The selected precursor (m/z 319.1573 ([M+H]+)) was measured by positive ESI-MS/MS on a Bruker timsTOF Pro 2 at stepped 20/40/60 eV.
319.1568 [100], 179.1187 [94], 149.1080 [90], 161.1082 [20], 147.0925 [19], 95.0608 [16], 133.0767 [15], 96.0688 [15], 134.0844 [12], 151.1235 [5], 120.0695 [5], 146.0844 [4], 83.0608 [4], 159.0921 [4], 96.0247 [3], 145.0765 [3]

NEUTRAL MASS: 318.1492
CANDIDATE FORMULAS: C9H19FN10S (+0.4 ppm), C17H23N2O2P (+1.0 ppm), C13H20F2N4O3 (-1.0 ppm), C16H19FN4O2 (+2.6 ppm), C19H26S2 (+7.6 ppm); 36 CHNOPSFCl formulas within 10 ppm
FORMULA: C16H19FN4O2
RDBE: 9
GROUPS: amide; pyridine; imidazole; aryl fluoride
SMILES: O1CCC(C(NC(=O)c2ccc(F)cn2)c2nccn2C)CC1
